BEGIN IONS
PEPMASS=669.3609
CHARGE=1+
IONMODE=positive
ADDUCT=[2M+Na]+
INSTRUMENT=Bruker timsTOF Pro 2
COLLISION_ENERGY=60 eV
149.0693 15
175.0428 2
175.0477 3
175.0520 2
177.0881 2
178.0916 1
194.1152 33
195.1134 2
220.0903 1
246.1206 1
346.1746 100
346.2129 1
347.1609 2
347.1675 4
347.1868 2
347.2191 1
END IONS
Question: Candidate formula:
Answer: C16H25N3O4
Question: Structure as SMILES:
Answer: CC(C)c1cc(NC(=O)NC(C)C2CC(C(=O)O)C2(C)C)no1
